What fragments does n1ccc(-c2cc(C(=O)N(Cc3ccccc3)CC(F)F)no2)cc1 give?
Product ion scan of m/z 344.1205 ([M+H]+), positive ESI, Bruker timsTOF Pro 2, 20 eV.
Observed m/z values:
# Peak m/z	Height
79.0418	8
91.0548	4
107.0371	8
146.0481	13
235.0869	3
237.1027	74
241.0781	2
263.0820	18
344.1211	100
